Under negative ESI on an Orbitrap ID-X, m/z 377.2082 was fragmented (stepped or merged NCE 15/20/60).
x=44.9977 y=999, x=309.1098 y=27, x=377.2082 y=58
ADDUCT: [M+HCOO]-
FORMULA: C19H28N2O3
GROUPS: methoxy; urea; benzene ring
SMILES: COc1cc(CNC(=O)NC2CCCC23CCOCC3)ccc1C
